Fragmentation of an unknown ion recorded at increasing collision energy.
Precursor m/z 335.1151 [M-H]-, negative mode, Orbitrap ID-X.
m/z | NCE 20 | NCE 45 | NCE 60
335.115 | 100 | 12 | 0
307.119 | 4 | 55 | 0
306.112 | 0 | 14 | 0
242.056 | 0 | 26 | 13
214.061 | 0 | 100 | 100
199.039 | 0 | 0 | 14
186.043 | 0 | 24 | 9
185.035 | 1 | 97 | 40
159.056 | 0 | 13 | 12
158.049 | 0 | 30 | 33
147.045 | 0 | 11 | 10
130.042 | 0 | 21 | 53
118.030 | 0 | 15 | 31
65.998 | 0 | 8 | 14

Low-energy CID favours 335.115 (C18H15N4O3-), whereas high-energy CID favours 214.061 (C11H8N3O2-).
Fragments	307.119 C17H15N4O2-, 306.112 C17H14N4O2-, 242.056 C12H8N3O3-, 214.061 C11H8N3O2-, 186.043 C10H6N2O2-, 185.035 C10H5N2O2-, 159.056 C9H7N2O-, 158.049 C9H6N2O-
Formula	C18H16N4O3
Smiles	CN(Cc1ccncc1)C(=O)c1cn[nH]c1-c1ccc2c(c1)OCO2
Name	5-(1,3-dioxaindan-5-yl)-N-methyl-N-[(pyridin-4-yl)methyl]-1H-pyrazole-4-carboxamide
